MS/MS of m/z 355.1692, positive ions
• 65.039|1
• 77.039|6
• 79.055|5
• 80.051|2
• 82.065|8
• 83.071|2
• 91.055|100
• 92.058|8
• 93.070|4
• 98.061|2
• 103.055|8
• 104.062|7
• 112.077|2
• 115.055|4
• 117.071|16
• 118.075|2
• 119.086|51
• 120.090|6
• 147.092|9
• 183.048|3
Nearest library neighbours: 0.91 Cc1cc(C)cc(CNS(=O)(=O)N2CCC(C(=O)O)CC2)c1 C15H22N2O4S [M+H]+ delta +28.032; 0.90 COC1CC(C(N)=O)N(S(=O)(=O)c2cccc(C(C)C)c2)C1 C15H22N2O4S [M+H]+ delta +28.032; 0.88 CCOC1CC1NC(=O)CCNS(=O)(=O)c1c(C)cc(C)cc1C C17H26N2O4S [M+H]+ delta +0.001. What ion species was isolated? [M+H]+. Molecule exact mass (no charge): 354.1613. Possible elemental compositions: C17H26N2O4S (+1.7 ppm), C16H28ClFO5 (+2.8 ppm), C16H29F2O2PS (+7.1 ppm), C14H22N6O5 (-9.2 ppm); 62 CHNOPSFCl formulas within 10 ppm. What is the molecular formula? C17H26N2O4S. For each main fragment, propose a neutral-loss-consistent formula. 119.086 C9H11+, 117.071 C9H9+, 104.062 C8H8+, 103.055 C8H7+, 91.055 C7H7+, 82.065 C5H8N+, 79.055 C6H7+, 77.039 C6H5+. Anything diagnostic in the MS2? 91.055 = benzyl/tropylium; 77.039 = phenyl. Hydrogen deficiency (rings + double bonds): 6. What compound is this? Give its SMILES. CC(C)c1ccc(S(=O)(=O)N2CCC(C(=O)NCCO)CC2)cc1. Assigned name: N-(2-hydroxyethyl)-1-[4-(propan-2-yl)benzenesulfonyl]piperidine-4-carboxamide. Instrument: Bruker timsTOF Pro 2. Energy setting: 60 eV. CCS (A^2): 184.1.
